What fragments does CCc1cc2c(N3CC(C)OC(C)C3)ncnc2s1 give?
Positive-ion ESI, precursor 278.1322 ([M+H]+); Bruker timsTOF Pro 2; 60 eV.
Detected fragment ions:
| m/z | rel. int. | ion |
|---|---|---|
| 137.017 | 100 | C6H5N2S+ |
| 148.009 | 27 | C7H4N2S+ |
| 150.025 | 95 | C7H6N2S+ |
| 153.048 | 26 |  |
| 163.033 | 86 | C8H7N2S+ |
| 165.040 | 67 |  |
| 177.036 | 33 |  |
| 178.049 | 57 |  |
| 190.044 | 66 | C9H8N3S+ |
| 192.059 | 39 | C9H10N3S+ |
| 204.060 | 33 | C10H10N3S+ |
CCS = 164.9
